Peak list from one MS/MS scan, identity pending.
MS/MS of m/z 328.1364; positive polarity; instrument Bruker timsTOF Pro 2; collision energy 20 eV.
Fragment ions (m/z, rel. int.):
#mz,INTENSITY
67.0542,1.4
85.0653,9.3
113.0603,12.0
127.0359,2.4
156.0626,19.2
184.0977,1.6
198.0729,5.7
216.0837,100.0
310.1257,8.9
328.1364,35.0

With [M+H]+ as the ion type, we get M = 328.1364 - 1.0073 = 327.1291.
formula_candidates=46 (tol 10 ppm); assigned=C16H19F2NO4; error=+2.8 ppm; rdbe=7
Main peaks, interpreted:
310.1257 C16H18F2NO3+, loss of water (H2O)
216.0837 C10H12F2NO2+, loss of C6H8O2
198.0729 C10H10F2NO+, loss of C6H10O3
156.0626 C8H8F2N+, loss of C8H12O4
113.0603 C6H9O2+, loss of C10H11F2NO2
85.0653 C5H9O+, loss of C11H11F2NO3
Candidate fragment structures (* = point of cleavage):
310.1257 *C(=O)CCN(Cc1cccc(F)c1F)C(=O)C1CCCOC1
216.0837 *N(CCC(=O)O)Cc1cccc(F)c1F
156.0626 *CN(*)Cc1cccc(F)c1F
113.0603 *C(=O)C1CCCOC1
In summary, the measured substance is O=C(O)CCN(Cc1cccc(F)c1F)C(=O)C1CCCOC1, of composition C16H19F2NO4.
